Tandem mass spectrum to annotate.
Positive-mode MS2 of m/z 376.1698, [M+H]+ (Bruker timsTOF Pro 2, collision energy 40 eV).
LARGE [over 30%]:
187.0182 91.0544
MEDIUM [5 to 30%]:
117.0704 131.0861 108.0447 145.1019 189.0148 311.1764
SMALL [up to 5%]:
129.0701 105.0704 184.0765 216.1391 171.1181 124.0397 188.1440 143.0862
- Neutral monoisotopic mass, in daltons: 375.1617
- Fragment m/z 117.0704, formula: C9H9+
- Mass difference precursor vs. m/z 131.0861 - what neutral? C9H15N3O3S
- Deduce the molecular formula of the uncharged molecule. C19H25N3O3S
- What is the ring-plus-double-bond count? 9
- What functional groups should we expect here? amide; sulfonamide; benzene ring; piperidine
- Predicted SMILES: Cn1cc(S(N)(=O)=O)cc1C(=O)N1CCC(CCc2ccccc2)CC1
- Best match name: 1-methyl-5-[4-(2-phenylethyl)piperidine-1-carbonyl]-1H-pyrrole-3-sulfonamide
